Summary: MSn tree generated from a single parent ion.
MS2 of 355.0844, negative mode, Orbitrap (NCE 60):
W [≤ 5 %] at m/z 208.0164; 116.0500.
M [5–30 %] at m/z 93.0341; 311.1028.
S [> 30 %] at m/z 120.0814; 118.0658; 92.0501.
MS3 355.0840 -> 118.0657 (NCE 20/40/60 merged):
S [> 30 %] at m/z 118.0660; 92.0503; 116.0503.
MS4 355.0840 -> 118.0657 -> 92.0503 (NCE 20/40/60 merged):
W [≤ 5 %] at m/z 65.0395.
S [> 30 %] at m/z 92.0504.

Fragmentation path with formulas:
C19H16ClN2O3- -(C11H8ClNO3)-> C8H8N- -(C2H2)-> C6H6N-
adduct: [M-H]-
formula: C19H17ClN2O3
smiles: CCN(C(=O)c1c(O)c2c(Cl)cccc2n(C)c1=O)c1ccccc1
name: Laquinimod
